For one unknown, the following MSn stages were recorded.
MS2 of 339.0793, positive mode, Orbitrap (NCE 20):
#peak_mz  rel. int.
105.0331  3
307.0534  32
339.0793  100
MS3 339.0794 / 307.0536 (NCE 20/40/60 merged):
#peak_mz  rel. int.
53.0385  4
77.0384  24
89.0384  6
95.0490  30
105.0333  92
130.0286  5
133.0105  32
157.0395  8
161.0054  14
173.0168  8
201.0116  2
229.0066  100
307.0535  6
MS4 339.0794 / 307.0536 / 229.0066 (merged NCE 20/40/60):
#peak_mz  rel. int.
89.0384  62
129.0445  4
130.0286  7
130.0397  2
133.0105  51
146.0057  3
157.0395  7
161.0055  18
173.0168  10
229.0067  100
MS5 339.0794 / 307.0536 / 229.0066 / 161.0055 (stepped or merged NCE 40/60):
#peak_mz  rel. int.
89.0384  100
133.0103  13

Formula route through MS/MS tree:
C18H15N2O3S+, minus CH4O gives C17H11N2O2S+, minus C6H6 gives C11H5N2O2S+
Q: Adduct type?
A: [M+H]+
Q: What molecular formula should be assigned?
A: C18H14N2O3S
Q: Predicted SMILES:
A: COC(=O)Nc1nc(-c2ccccc2)c(C(=O)c2ccccc2)s1
